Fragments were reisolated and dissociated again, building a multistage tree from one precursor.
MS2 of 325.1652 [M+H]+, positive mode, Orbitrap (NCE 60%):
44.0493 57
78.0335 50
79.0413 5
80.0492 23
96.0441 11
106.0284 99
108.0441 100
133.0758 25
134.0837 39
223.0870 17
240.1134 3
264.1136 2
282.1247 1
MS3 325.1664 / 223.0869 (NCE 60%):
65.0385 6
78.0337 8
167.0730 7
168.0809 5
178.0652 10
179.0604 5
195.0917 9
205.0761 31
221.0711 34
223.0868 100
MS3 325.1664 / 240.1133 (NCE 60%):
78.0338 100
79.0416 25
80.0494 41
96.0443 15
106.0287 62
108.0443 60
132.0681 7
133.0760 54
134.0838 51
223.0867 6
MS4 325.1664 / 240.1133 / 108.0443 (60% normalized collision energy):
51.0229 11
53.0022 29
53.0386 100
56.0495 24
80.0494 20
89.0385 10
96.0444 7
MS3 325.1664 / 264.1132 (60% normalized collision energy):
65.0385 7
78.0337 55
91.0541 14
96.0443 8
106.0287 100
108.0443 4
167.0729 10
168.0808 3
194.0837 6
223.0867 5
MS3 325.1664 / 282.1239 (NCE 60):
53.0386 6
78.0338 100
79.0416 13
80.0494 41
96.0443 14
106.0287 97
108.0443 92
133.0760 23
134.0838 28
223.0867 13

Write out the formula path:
C18H21N4O2+, minus C4H10N2O gives C14H11N2O+
C18H21N4O2+, minus C4H7NO gives C14H14N3O+, minus C8H8N2 gives C6H6NO+
C18H21N4O2+, minus C2H7NO gives C16H14N3O+
C18H21N4O2+, minus C2H5N gives C16H16N3O2+
formula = C18H20N4O2
smiles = CC(N)CC(=O)Nc1ccc2c(c1)CCN2C(=O)c1cccnc1
